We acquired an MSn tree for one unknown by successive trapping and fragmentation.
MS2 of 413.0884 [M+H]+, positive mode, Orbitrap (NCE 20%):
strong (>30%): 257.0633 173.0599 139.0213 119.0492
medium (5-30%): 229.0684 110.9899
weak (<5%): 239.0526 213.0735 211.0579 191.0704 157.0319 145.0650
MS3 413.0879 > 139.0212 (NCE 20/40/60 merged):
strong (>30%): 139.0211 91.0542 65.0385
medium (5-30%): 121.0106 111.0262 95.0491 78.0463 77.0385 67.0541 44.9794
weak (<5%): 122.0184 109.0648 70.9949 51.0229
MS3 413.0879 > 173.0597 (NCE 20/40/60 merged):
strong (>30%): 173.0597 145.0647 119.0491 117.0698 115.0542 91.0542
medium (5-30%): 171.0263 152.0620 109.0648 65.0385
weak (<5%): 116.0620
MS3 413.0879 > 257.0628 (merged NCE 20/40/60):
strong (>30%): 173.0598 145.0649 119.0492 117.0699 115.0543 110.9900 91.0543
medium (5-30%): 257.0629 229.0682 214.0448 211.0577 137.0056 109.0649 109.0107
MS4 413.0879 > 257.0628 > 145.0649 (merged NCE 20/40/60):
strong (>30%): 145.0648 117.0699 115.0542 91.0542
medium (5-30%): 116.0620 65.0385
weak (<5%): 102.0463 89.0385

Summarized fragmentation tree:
C22H21O4S2+ -(C15H14O3S)-> C7H7OS+
C22H21O4S2+ -(C11H12O2S2)-> C11H9O2+
C22H21O4S2+ -(C7H8O2S)-> C15H13O2S+ -(C5H4OS)-> C10H9O+
formula	C22H20O4S2
smiles	Cc1ccc(C(=O)C(CC(=O)c2ccsc2)S(=O)(=O)c2ccc(C)cc2)cc1
